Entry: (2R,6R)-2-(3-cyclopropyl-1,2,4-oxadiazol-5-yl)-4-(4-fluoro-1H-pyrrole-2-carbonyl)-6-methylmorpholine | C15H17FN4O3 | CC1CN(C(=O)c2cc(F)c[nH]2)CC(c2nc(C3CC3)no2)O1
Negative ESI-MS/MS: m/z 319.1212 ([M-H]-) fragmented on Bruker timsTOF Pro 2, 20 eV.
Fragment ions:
strong (>30%): 151.0512 [C7H7N2O2-] 167.0623 [C8H8FN2O-]
medium (5-30%): 209.0727 [C10H10FN2O2-]
weak (<5%): 84.0248 [C4H3FN-] 109.0216 [C5H2FN2-] 128.0137
CCS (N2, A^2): 182.4
